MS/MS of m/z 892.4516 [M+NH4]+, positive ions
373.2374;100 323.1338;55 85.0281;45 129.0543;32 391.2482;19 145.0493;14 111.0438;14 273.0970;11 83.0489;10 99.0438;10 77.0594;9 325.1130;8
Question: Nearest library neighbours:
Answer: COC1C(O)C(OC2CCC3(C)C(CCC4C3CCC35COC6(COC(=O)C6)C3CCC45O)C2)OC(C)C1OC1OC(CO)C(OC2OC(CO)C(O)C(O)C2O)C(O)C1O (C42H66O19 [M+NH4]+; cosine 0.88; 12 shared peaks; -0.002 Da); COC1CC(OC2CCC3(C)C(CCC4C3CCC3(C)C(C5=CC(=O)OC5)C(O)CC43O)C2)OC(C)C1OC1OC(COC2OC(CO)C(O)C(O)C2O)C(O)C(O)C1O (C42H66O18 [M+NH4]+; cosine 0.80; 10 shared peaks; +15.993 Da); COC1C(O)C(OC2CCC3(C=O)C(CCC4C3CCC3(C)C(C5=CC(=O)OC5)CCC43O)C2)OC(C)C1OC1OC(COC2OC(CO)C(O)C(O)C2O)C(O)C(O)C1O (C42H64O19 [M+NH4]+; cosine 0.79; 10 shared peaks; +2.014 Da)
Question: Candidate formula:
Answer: C42H66O19
Question: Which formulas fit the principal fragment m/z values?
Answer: 391.2482 C23H35O5+; 373.2374 C23H33O4+; 145.0493 C6H9O4+; 129.0543 C6H9O3+; 85.0281 C4H5O2+
Question: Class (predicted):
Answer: Organic oxygen compounds > Organooxygen compounds > Carbohydrates and carbohydrate conjugates
Question: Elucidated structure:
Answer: COC1C(O)C(OC2CCC3(C)C(CCC45CCC6C7(COC(=O)C7)OC4(O)C6(C)CCC35)C2)OC(C)C1OC1OC(CO)C(OC2OC(CO)C(O)C(O)C2O)C(O)C1O
Question: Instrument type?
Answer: Orbitrap ID-X
Question: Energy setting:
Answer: merged NCE 15/20/60
